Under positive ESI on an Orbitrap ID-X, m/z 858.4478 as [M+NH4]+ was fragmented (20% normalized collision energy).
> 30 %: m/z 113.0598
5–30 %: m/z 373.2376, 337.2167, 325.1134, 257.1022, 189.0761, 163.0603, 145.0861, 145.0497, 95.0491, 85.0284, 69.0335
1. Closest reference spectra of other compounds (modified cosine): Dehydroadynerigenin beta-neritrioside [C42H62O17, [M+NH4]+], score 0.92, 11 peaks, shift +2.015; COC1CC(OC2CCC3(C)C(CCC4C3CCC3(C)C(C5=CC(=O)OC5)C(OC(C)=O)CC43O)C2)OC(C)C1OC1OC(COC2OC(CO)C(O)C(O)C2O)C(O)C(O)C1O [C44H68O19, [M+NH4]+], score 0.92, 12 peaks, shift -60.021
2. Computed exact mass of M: 840.4144
3. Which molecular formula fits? C42H64O17
4. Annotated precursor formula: C42H68NO17+
5. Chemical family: Steroids and steroid derivatives / Steroidal glycosides
6. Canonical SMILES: COC1CC(OC2CCC3(C)C(=CCC4C3CCC3(C)C(C5=CC(=O)OC5)CCC43O)C2)OC(C)C1OC1OC(COC2OC(CO)C(O)C(O)C2O)C(O)C(O)C1O
